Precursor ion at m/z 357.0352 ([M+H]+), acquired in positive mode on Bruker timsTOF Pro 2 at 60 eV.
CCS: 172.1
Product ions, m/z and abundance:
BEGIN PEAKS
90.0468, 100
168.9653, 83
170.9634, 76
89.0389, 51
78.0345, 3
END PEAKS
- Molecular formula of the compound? C16H13BrN4O
- SMILES: O=C(Nc1ccnn1Cc1ccccc1Br)c1cccnc1
- Record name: N-{1-[(2-bromophenyl)methyl]-1H-pyrazol-5-yl}pyridine-3-carboxamide
